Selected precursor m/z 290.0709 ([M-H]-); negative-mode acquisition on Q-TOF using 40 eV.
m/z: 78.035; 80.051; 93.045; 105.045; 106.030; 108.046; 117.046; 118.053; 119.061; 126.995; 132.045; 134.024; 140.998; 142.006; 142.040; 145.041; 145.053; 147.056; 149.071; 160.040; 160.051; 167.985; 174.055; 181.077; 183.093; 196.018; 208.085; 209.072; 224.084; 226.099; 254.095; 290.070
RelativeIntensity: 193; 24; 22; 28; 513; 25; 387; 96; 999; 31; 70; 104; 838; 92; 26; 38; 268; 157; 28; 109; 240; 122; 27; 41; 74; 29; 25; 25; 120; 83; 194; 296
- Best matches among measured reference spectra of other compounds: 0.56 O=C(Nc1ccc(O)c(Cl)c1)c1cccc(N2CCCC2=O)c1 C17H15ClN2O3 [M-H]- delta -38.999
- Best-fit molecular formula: C14H14ClN3O2
- Assigned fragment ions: 119.061 C7H7N2-; 117.046 C7H5N2-; 106.030 C6H4NO-
- Annotation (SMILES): O=C(Nc1ccc(O)c(Cl)c1)C1CCc2cn[nH]c2C1
